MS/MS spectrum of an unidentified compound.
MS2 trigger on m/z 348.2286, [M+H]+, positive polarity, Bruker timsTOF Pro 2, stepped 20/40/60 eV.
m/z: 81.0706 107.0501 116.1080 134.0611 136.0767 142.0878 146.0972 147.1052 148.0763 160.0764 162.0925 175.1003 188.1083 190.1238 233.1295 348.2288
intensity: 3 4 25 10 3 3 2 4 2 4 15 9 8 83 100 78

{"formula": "C19H29N3O3", "name": "2-(hydroxymethyl)-N-[1-(3-methoxyphenyl)piperidin-3-yl]-3-methylpyrrolidine-1-carboxamide", "smiles": "N1(c2cccc(OC)c2)CCCC(NC(=O)N2CCC(C)C2CO)C1"}
